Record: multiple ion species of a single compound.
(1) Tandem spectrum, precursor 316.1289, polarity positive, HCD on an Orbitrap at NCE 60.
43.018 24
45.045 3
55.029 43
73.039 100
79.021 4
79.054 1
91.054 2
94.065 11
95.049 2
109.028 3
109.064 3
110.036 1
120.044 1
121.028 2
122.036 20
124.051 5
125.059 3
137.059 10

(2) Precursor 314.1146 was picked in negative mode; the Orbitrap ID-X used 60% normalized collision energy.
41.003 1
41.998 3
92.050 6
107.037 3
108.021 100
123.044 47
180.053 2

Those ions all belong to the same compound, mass 315.1216 from 316.1289 as [M+H]+, 315.1219 from 314.1146 as [M-H]-.
1. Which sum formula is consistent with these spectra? C16H17N3O4
2. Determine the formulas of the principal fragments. from the [M+H]+ precursor, 137.059 C8H9O2+, 94.065 C6H8N+, 73.039 C2H5N2O+, 55.029 C2H3N2+, 43.018 C2H3O+
3. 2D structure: COc1ccccc1OCC(=O)NNC(=O)Nc1ccccc1
